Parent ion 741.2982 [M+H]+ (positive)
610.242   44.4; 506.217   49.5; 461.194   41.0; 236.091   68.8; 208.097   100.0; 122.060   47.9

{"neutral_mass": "740.2914", "formula": "C37H48N4O8S2", "fragments": "236.091 C12H14NO4+; 208.097 C11H14NO3+; 122.060 C7H8NO+", "rdbe": "16", "class": "Amino acids, peptides, and analogues", "name": "Odevixibat", "smiles": "c1cc(O)ccc1C(NC(=O)COc1cc2c(cc1SC)N(c1ccccc1)CC(CCCC)(CCCC)NS2(=O)=O)C(=O)NC(CC)C(=O)O", "instrument": "Orbitrap ID-X", "collision_energy": "NCE 20"}
